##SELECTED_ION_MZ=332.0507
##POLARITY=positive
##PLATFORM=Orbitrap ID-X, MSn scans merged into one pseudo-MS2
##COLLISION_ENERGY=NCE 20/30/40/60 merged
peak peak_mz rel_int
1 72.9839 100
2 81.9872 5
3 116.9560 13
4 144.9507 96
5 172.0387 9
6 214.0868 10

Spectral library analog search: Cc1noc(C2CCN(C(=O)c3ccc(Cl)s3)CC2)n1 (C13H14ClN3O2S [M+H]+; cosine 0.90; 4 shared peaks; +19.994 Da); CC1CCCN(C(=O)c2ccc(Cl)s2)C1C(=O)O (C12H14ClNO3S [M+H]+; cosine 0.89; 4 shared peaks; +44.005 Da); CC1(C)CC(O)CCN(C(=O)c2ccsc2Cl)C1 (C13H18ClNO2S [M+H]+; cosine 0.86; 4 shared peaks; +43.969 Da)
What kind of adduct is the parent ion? [M+H-H2O]+
Neutral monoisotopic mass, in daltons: 349.0539
Formulas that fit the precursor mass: C17H16ClNO3S (+0.1 ppm), C13H14F3N3OS2 (+2.7 ppm), C12H11ClF3N5O2 (-3.9 ppm); 50 CHNOPSFCl formulas within 5 ppm
Neutral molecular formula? C17H16ClNO3S
How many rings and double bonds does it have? 10
What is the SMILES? s1c(Cl)ccc1C(=O)CC1(O)C(=O)N(C(C)C)c2ccccc21
Identity: 3-[2-(5-chlorothiophen-2-yl)-2-oxoethyl]-3-hydroxy-1-(propan-2-yl)-1,3-dihydro-2H-indol-2-one
